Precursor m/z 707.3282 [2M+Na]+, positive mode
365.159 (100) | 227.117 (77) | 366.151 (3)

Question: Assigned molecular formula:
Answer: C18H22N4O3
Question: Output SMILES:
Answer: Cc1nc(NC(=O)N2CCCC(C(=O)Nc3ccccc3)C2)oc1C
Question: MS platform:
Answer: Bruker timsTOF Pro 2
Question: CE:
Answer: 40 eV
Question: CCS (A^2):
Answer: 270.4
